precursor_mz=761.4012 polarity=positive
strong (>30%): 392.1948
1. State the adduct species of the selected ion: [2M+Na]+
2. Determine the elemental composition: C21H27N3O3
3. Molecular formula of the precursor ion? C42H54N6NaO6+
4. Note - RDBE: 10
5. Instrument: Bruker timsTOF Pro 2
6. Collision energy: stepped 20/40/60 eV
7. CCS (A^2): 277.9
